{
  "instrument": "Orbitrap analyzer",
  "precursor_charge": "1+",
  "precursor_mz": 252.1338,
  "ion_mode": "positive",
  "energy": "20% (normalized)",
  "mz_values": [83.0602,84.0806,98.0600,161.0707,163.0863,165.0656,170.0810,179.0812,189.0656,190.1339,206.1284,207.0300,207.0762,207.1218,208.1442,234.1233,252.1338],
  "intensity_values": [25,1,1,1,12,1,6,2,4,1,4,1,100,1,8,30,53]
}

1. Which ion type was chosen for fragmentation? [M+H]+
2. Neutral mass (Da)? 251.1270
3. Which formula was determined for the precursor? C12H18N3O3+
4. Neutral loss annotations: H2O (water) to 234.1233; C2H7N (dimethylamine or ethylamine) to 207.0762
5. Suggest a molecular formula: C12H17N3O3
6. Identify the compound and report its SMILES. C1CC(=O)N(CC)C(c2nccn2C)C1C(=O)O
